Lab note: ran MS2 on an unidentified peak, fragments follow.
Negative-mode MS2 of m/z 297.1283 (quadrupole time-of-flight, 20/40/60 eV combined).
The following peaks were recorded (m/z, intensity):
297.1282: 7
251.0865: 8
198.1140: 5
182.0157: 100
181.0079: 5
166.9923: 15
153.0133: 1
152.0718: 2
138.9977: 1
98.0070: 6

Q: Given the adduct [M-H]-, what is the neutral mass? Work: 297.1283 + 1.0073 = 298.1356 Da.
Filtering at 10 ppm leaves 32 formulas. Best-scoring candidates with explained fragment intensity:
C14H22N2O3S +1.6 ppm, 100%
C13H24ClFO4 +2.9 ppm, 89%
C9H23ClN6OS +4.4 ppm, 93%
Result: C14H22N2O3S explains the most MS/MS signal at +1.6 ppm, RDBE 5.
Annotated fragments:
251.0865 C12H15N2O2S-, loss of ethanol (C2H6O)
198.1140 C10H16NO3-, loss of C4H5NS
182.0157 C7H6N2O2S-, loss of C7H15O
166.9923 C6H3N2O2S-, loss of C8H18O
98.0070 C4H4NS-, loss of C10H17NO3
Fragmentation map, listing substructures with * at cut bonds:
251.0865 *C1CC(O)(CNC(=O)c2csnc2C)C1(C)C
198.1140 *C(=O)NCC1(O)CC(OCC)C1(C)C
182.0157 *C(*)(O)CNC(=O)c1csnc1C
98.0070 *c1csnc1C
With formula C14H22N2O3S, the structure that explains the spectrum is O=C(NCC1(O)CC(OCC)C1(C)C)c1csnc1C.
